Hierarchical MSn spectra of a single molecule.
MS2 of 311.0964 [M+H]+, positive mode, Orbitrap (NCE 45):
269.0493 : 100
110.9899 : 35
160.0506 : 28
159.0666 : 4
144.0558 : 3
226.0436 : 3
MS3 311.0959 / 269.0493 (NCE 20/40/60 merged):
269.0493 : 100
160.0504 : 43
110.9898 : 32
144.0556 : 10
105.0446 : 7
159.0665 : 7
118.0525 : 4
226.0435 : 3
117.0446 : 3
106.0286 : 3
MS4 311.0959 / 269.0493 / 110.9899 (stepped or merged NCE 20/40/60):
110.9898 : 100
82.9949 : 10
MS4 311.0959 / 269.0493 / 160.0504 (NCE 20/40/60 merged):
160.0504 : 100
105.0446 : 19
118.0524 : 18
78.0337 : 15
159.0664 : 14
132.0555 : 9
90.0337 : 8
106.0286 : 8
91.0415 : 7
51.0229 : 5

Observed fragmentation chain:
C16H15N4OS+, minus C3H6 gives C13H9N4OS+
{"formula": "C16H14N4OS", "smiles": "CC(C)n1cnc2ccc(-c3noc(-c4cccs4)n3)cc21", "name": "1-(PROPAN-2-YL)-6-[5-(THIOPHEN-2-YL)-1,2,4-OXADIAZOL-3-YL]-1H-1,3-BENZODIAZOLE"}
